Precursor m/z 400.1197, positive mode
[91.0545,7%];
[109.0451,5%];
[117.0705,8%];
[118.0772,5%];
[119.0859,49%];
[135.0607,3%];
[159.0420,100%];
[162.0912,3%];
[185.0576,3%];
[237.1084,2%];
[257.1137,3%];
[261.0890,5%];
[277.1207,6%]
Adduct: [M+H]+
Neutral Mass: 399.1116
Formula: C19H20F3NO3S
Fragments: 159.0420 C8H6F3+; 119.0859 C9H11+; 91.0545 C7H7+
Diagnostic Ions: 91.0545 = benzyl/tropylium
Rdbe: 9
Smiles: C(c1ccc(C(F)(F)F)cc1)S(=O)(=O)CC(=O)NCCc1ccccc1C
Instrument: Bruker timsTOF Pro 2
Collision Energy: 40 eV
Ccs: 193.4
